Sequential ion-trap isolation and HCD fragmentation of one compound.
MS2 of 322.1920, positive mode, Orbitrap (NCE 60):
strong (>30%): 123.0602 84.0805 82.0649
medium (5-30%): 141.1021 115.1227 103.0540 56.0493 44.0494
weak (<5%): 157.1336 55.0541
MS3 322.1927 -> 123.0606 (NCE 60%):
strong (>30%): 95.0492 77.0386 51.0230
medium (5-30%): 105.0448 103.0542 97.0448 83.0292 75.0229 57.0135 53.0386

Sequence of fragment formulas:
C17H25FN3O2+ -(C9H17N3O2)-> C8H8F+
Q: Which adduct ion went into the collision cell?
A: [M+H]+
Q: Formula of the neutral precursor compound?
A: C17H24FN3O2
Q: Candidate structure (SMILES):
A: C1CN(C(C)=O)CC1CN(C)C(=O)NCc1ccc(F)c(C)c1
